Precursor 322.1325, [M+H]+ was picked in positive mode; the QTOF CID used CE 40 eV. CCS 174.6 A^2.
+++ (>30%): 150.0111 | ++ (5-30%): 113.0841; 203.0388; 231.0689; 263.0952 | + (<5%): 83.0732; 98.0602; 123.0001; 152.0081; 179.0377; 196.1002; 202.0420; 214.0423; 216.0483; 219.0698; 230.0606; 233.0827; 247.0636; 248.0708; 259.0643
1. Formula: C16H20ClN3O2
2. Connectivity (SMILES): CNC(=O)C1(COC)CCCN1Cc1ccc(Cl)cc1C#N
